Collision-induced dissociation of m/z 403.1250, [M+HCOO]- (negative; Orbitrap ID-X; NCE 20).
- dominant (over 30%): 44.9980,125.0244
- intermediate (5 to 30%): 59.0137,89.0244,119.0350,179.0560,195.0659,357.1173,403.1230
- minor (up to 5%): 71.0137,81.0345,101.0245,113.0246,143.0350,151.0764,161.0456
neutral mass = 358.1264
candidate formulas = C13H22F3N2O4P (-0.4 ppm), C14H22ClF3N2O3 (-0.9 ppm), C16H22O9 (+1.2 ppm), C13H14F4N8 (-2.7 ppm), C10H23N4O8P (+4.0 ppm); 44 CHNOPSFCl formulas within 5 ppm
formula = C16H22O9
fragments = 195.0659 C10H11O4-, 179.0560 C6H11O6-, 125.0244 C6H5O3-, 89.0244 C3H5O3-, 44.9980 CHO2-
diagnostic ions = 113.0246 = hexuronic-acid or hexose ring fragment; 59.0137 = acetate or sugar cross-ring ion
class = Organooxygen compounds / Carbohydrates and carbohydrate conjugates
np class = Terpenoids / Monoterpenoids / Secoiridoid monoterpenoids
groups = lactone, alcohol, glycoside
name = Sweroside
smiles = C=CC1C(OC2OC(CO)C(O)C(O)C2O)OC=C2C(=O)OCCC21
reported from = Swertia japonica, Lonicera japonica, Gentiana lutea, Swertia punicea and others
